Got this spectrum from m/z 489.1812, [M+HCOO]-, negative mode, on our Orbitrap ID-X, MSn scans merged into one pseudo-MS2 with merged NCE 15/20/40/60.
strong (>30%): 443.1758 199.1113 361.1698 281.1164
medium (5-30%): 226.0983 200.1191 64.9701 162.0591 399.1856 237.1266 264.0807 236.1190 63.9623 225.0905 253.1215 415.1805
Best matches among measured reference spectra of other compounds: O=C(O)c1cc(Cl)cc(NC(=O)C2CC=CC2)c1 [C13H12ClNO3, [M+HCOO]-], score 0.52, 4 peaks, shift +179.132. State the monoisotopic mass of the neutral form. 444.1831. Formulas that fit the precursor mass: C22H28N4O4S (-0.3 ppm), C23H21FN8O (+1.7 ppm), C16H29N8O3PS (+2.0 ppm); 97 CHNOPSFCl formulas within 5 ppm. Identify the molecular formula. C22H28N4O4S. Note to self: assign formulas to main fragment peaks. 443.1758 C22H27N4O4S-, 361.1698 C18H25N4O2S-, 226.0983 C13H12N3O-, 200.1191 C12H14N3-, 64.9701 HO2S-. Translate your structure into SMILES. CCc1nn2c(c1-c1ccc(C)c(S(=O)(=O)N3CCCCCC3)c1)NC(=O)CCC2=O. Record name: 3-[3-(AZEPANE-1-SULFONYL)-4-METHYLPHENYL]-2-ETHYL-4H,5H,6H,7H,8H-PYRAZOLO[1,5-A][1,3]DIAZEPINE-5,8-DIONE.
